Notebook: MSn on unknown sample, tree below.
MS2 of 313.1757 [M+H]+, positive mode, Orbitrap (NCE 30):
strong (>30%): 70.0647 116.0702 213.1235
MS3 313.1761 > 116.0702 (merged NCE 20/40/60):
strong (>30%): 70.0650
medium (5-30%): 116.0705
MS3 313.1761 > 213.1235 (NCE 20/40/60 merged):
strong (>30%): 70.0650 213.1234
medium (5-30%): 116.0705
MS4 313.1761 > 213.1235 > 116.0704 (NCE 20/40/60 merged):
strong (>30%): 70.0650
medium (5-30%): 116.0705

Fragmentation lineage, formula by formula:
C15H25N2O5+ -(C10H15NO3)-> C5H10NO2+
C15H25N2O5+ -(C5H8O2)-> C10H17N2O3+ -(C5H7NO)-> C5H10NO2+
FORMULA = C15H24N2O5
NAME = Boc-Pro-Pro-OH
SMILES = CC(C)(C)OC(=O)N1CCCC1C(=O)N1CCCC1C(=O)O
